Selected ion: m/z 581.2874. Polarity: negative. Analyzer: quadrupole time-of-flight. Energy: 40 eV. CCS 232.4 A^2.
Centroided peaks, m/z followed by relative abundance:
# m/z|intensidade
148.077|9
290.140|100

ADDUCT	[2M-H]-
FORMULA	C16H21NO4
FRAGMENTS	290.140 C16H20NO4-, 148.077 C9H10NO-
NAME	4-{[(2-ethylphenyl)formamido]methyl}oxane-4-carboxylic acid
SMILES	CCc1ccccc1C(=O)NCC1(C(=O)O)CCOCC1
